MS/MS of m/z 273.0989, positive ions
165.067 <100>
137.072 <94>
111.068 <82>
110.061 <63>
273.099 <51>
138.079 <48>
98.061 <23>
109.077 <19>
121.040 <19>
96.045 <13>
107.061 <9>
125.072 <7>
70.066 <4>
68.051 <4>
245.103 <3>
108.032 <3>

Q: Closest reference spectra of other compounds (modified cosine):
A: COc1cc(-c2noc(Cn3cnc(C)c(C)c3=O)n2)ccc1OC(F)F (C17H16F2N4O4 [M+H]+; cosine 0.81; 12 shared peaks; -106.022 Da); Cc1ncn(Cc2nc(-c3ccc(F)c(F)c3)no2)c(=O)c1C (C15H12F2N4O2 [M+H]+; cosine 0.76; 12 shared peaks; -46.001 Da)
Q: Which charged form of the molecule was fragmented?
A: [M+H]+
Q: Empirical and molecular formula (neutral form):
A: C13H12N4O3
Q: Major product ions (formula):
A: 245.103 C12H13N4O2+; 138.079 C7H10N2O+; 137.072 C7H9N2O+; 125.072 C6H9N2O+; 121.040 C6H5N2O+; 109.077 C6H9N2+; 107.061 C6H7N2+
Q: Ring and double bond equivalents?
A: 10
Q: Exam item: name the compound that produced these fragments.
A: 3-{[3-(furan-2-yl)-1,2,4-oxadiazol-5-yl]methyl}-5,6-dimethyl-3,4-dihydropyrimidin-4-one
Q: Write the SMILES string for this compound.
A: o1cccc1-c1noc(Cn2cnc(C)c(C)c2=O)n1
Q: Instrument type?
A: Bruker timsTOF Pro 2
Q: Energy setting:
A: 20/40/60 eV combined
Q: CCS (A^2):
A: 165.9
